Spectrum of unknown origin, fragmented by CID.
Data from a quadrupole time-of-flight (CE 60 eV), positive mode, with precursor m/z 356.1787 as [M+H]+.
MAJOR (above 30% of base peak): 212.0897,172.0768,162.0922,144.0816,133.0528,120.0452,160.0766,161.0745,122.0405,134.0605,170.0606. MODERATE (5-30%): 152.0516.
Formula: C17H23F2N3O3
Moieties: aniline nitrogen; urea; benzene ring; pyrrolidine
Please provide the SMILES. O=C(NC1CCOCC1)NC1CCN(c2ccccc2OC(F)F)C1
